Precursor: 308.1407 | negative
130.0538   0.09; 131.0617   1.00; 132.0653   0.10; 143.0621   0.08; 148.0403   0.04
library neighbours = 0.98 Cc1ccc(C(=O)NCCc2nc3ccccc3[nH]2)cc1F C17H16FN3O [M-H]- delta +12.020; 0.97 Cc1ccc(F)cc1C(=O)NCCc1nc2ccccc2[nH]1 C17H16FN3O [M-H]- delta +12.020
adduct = [M-H]-
neutral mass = 309.1477
candidate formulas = C18H19N3O2 (+0.8 ppm), C10H23N5O4S (+2.9 ppm), C13H25FNO4P (-8.2 ppm); 26 CHNOPSFCl formulas within 10 ppm
formula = C18H19N3O2
fragments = 148.0403 C8H6NO2-; 143.0621 C9H7N2-; 131.0617 C8H7N2-; 130.0538 C8H6N2-
rdbe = 11
smiles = C(Cc1nc2ccccc2[nH]1)NC(=O)c1ccc(OCC)cc1
instrument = Bruker timsTOF Pro 2
collision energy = 40 eV
ccs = 181.6
